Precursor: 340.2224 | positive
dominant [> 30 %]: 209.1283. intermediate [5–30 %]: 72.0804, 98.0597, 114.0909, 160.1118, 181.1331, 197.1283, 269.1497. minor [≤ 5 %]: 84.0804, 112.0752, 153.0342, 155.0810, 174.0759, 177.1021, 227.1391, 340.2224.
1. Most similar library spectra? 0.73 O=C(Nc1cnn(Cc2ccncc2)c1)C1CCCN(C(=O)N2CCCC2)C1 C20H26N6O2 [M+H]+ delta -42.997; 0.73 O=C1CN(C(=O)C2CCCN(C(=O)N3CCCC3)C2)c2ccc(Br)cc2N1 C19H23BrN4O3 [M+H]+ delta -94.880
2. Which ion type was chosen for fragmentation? [M+H]+
3. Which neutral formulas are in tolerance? C11H30N7O3P (+1.0 ppm), C17H29N3O4 (-2.0 ppm), C17H35ClFNS (-3.4 ppm); 10 CHNOPSFCl formulas within 5 ppm
4. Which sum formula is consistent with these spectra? C17H29N3O4
5. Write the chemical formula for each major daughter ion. 269.1497 C13H21N2O4+; 209.1283 C11H17N2O2+; 197.1283 C10H17N2O2+; 98.0597 C5H8NO+; 72.0804 C4H10N+
6. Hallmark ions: 84.0804 = tetrahydropyridinium (piperidine type)
7. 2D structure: CC(C)N(CCC(=O)O)C(=O)C1CCCN(C(=O)N2CCCC2)C1
8. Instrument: Orbitrap ID-X
9. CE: NCE 30
